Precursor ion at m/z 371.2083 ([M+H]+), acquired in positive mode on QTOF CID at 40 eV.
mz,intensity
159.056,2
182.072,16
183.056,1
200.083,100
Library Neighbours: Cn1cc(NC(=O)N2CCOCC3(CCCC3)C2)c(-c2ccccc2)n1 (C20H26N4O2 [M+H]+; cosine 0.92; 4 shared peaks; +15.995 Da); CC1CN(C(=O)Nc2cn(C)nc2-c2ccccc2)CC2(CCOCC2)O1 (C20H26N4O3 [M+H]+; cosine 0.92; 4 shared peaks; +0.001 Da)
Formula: C20H26N4O3
Groups: urea, benzene ring, pyrazole
Smiles: c1(-c2nn(C)cc2NC(=O)N2CCOC3(CCOCC3)CC2)ccccc1
